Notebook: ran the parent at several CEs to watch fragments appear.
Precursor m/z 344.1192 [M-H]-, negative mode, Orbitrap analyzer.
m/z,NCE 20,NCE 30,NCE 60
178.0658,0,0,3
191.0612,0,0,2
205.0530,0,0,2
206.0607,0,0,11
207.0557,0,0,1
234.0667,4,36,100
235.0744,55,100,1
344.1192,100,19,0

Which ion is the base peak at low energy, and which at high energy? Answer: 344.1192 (C21H15FN3O-) and 234.0667 (C14H8N3O-), respectively.
Question: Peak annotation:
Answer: 235.0744 C14H9N3O-; 234.0667 C14H8N3O-
Question: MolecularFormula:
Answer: C21H16FN3O
Question: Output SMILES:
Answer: c1(-c2ccncc2)cn[nH]c1-c1cccc(OCc2ccc(F)cc2)c1
Question: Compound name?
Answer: LolCDE-IN-1
